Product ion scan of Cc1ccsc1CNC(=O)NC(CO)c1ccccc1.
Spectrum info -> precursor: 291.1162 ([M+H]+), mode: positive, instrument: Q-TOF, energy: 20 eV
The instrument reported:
mz,intensity,formula
121.0653,100,C8H9O+
111.0267,84,C6H7S+
138.0919,29,C8H12NO+
171.0594,17,C7H11N2OS+
73.0406,10,C2H5N2O+
103.0549,10,C8H7+
120.0817,6,C8H10N+
193.0975,6,C10H13N2O2+
291.1166,4,C15H19N2O2S+
164.0707,3,C9H10NO2+
79.0549,3,C6H7+
77.0396,2,C6H5+
CCS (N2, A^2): 241.6
